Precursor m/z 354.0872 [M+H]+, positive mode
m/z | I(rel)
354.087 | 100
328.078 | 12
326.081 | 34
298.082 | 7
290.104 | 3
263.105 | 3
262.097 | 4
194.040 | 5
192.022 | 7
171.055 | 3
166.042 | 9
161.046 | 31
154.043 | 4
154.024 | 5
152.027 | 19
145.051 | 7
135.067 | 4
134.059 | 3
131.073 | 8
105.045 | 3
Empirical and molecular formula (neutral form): C16H12ClN7O
2D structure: Cc1c(C(=O)Nc2ccc3[nH]nnc3c2)nnn1-c1ccccc1Cl
Instrument: Bruker timsTOF Pro 2
Collision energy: 20 eV
Collision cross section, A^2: 191.0
